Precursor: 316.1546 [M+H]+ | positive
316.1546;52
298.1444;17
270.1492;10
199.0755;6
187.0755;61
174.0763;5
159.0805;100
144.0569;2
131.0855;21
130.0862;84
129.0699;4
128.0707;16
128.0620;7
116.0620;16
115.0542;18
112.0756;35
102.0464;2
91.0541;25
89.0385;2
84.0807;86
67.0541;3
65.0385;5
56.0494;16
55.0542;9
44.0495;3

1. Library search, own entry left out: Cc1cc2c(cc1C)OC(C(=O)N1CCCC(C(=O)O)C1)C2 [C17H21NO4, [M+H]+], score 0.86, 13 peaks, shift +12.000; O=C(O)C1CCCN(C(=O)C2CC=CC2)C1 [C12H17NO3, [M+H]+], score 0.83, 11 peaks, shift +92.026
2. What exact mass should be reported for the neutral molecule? 315.1471
3. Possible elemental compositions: C10H23ClFN5O3 (-0.1 ppm), C18H21NO4 (+0.8 ppm), C8H19F2N7O4 (+2.1 ppm), C19H17N5 (-3.4 ppm), C13H21F4NO3 (+5.0 ppm); 17 CHNOPSFCl formulas within 5 ppm
4. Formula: C18H21NO4
5. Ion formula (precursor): C18H22NO4+
6. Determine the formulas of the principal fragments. 187.0755 C12H11O2+; 159.0805 C11H11O+; 130.0862 C6H12NO2+; 112.0756 C6H10NO+; 84.0807 C5H10N+
7. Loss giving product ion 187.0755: C6H11NO2
8. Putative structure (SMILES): Cc1ccc2c(CC(=O)N3CCCC(C(=O)O)C3)coc2c1C
9. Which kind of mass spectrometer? Orbitrap ID-X, MSn scans merged into one pseudo-MS2
10. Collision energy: stepped or merged NCE 20/30/40/60
